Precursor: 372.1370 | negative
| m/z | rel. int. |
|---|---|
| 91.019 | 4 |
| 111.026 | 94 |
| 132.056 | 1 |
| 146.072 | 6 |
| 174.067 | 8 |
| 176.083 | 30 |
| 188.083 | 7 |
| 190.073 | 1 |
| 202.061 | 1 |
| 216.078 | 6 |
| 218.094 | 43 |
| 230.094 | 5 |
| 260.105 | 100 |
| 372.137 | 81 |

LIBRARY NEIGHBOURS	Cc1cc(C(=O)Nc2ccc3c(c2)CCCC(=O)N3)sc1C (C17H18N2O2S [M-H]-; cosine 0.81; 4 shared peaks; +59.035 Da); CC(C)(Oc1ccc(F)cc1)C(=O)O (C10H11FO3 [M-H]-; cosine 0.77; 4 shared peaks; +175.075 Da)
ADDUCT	[M-H]-
FORMULA	C19H20FN3O4
PRECURSOR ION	C19H19FN3O4-
GROUPS	amide, benzene ring, aryl fluoride
SMILES	c1cccc(F)c1OCCNC(=O)c1cc(NC(C)=O)cc(NC(C)=O)c1
INSTRUMENT	Bruker timsTOF Pro 2
COLLISION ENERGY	20/40/60 eV combined
CCS	191.8
